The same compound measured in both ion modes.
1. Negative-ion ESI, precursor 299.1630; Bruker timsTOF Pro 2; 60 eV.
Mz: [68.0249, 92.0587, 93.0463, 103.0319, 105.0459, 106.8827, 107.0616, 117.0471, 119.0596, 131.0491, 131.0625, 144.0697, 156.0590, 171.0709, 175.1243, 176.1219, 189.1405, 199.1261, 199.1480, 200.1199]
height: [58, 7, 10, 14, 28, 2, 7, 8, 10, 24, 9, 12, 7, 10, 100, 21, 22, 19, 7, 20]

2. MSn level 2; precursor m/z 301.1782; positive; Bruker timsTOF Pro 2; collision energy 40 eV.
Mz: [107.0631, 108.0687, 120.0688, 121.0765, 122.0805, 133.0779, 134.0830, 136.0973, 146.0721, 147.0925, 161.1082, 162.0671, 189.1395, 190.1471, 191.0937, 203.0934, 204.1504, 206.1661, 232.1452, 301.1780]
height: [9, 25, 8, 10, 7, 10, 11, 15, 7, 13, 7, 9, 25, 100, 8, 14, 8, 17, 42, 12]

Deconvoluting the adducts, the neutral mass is 300.1703 from 299.1630 as [M-H]-, 300.1709 from 301.1782 as [M+H]+.
Question: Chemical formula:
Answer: C15H20N6O
Question: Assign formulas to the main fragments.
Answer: from the [M-H]- precursor, 200.1199 C12H14N3-; 189.1405 C12H17N2-; 175.1243 C11H15N2-; 105.0459 C6H5N2-; 68.0249 C2H2N3-
Question: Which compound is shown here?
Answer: N-{[2-(azepan-1-yl)pyridin-4-yl]methyl}-1H-1,2,3-triazole-4-carboxamide
Question: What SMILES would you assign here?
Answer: O=C(NCc1ccnc(N2CCCCCC2)c1)c1c[nH]nn1
